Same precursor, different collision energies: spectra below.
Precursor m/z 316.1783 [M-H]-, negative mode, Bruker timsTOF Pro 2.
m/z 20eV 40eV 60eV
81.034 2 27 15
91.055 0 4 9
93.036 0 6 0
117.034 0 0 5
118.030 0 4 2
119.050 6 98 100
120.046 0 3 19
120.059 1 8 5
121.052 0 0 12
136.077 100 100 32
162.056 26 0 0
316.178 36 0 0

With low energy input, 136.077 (C8H10NO-) is the prominent product ion; with high energy input, 119.050 (C8H7O-) is.
{"fragments": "162.056 C9H8NO2-, 136.077 C8H10NO-, 121.052 C5H5N4-, 120.046 C7H6NO-, 119.050 C8H7O-", "formula": "C16H23N5O2", "smiles": "CC(NC(=O)Nc1ccn(CCN(C)C)n1)c1cccc(O)c1"}
